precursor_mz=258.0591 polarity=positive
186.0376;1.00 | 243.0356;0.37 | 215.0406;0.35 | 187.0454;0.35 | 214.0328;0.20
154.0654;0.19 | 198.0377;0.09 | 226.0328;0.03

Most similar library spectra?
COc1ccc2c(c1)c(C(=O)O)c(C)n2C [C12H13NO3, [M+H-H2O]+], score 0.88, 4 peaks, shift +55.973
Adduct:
[M+H]+
Candidate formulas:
C7H11N7S2 (+0.3 ppm), C8H17Cl2N3S (-0.8 ppm), C12H5F2N5 (+2.0 ppm), C8H10F3NO5 (+2.8 ppm), C14H11NO2S (+3.0 ppm); 9 CHNOPSFCl formulas within 5 ppm
Formula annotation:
C14H11NO2S
Can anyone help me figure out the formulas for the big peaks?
243.0356 C13H9NO2S+; 215.0406 C12H9NOS+; 214.0328 C12H8NOS+; 198.0377 C12H8NS+
Class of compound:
Phenols / Methoxyphenols
Propose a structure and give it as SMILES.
COc1cc(-c2nc3ccccc3s2)ccc1O
Instrument:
Orbitrap ID-X
Energy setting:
60% (normalized)
